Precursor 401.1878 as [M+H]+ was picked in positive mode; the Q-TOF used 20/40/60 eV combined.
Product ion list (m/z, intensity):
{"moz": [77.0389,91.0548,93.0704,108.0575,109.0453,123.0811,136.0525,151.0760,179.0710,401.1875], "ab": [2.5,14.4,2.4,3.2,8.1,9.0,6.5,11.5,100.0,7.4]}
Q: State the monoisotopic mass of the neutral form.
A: 400.1798
Q: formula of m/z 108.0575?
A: C7H8O+
Q: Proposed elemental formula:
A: C22H25FN2O4
Q: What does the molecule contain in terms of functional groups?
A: amide; methoxy; benzene ring; piperazine; aryl fluoride
Q: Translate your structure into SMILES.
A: COc1cc(C(=O)N2CCN(C(=O)Cc3ccc(F)cc3)CC2)cc(OC)c1C
